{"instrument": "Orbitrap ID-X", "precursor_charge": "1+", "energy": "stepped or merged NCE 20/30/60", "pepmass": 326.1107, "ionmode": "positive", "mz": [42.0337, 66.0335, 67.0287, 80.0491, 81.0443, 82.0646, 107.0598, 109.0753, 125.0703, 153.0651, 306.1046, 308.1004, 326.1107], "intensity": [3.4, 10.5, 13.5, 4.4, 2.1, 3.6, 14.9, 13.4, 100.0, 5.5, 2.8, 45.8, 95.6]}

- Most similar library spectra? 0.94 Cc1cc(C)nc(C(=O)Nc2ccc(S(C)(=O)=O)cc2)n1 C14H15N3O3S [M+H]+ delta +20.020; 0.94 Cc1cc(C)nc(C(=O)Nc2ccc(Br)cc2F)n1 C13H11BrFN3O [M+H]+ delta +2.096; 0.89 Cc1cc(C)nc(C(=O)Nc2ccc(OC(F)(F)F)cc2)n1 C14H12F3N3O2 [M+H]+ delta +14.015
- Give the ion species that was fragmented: [M+H]+
- Candidate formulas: C15H14F3N3O2 (-1.2 ppm), C7H16ClF4N7O (-2.1 ppm), C10H20FN5O2S2 (-2.5 ppm), C10H17F2N5O3S (+4.3 ppm); 31 CHNOPSFCl formulas within 5 ppm
- Candidate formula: C15H14F3N3O2
- Molecular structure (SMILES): COc1ccc(C(F)(F)F)cc1NC(=O)c1nc(C)cc(C)n1
